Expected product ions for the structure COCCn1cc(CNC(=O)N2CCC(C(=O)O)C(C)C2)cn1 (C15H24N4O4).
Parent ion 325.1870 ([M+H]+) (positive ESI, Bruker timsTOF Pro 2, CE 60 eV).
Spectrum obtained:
Large (30-100%): 81.0451; 81.0704; 95.0609; 107.0609; 139.0872; 150.0676
Medium (5-30%): 79.0546; 80.0499; 82.0289; 98.0970; 124.0760; 127.0878
